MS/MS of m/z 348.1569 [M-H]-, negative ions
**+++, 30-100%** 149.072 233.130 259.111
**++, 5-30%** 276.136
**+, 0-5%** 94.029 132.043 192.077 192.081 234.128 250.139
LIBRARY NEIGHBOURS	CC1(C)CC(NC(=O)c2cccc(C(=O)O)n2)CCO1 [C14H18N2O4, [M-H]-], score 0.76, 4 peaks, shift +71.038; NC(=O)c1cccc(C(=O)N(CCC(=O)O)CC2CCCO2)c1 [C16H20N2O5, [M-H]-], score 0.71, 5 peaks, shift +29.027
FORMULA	C17H23N3O5
PRECURSOR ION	C17H22N3O5-
FRAGMENTS	276.136 C14H18N3O3-; 259.111 C14H15N2O3-; 233.130 C13H17N2O2-; 149.072 C8H9N2O-
GROUPS	carboxylic acid; amide; urea; benzene ring
SMILES	NC(=O)NCc1ccc(C(=O)N(CCC(=O)O)CC2CCCO2)cc1
INSTRUMENT	Bruker timsTOF Pro 2
COLLISION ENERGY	40 eV
CCS	181.8
